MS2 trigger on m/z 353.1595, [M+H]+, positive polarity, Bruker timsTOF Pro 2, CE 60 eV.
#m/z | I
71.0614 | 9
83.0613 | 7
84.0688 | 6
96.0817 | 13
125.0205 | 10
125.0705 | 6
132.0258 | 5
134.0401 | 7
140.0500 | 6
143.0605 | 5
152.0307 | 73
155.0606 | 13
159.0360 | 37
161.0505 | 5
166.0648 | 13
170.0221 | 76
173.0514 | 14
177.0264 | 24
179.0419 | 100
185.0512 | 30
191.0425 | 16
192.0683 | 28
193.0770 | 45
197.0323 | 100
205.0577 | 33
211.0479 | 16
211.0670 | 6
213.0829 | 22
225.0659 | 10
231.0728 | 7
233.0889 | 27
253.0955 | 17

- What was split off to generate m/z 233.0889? C4H9FN2O
- What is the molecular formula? C17H19F3N4O
- Best-matching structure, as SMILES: N#Cc1ccc(C(F)(F)F)c(N2CCCC(N3CCNCC3=O)C2)c1
- Chemical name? 3-[3-(2-oxopiperazin-1-yl)piperidin-1-yl]-4-(trifluoromethyl)benzonitrile
